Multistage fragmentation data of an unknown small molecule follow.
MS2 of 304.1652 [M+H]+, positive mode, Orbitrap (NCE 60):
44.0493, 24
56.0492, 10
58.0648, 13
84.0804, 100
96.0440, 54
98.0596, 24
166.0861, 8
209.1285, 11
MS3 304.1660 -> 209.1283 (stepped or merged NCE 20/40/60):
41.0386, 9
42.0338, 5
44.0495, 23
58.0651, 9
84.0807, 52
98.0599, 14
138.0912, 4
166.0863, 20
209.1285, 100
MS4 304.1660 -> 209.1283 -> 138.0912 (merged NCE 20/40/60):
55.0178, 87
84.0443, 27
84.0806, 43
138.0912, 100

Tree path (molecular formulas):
C16H22N3O3+ -(C5H5NO)-> C11H17N2O2+ -(C3H5NO)-> C8H12NO+
1. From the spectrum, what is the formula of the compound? C16H21N3O3
2. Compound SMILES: CN1CC(C(=O)N2CCC(Oc3ccccn3)CC2)CC1=O
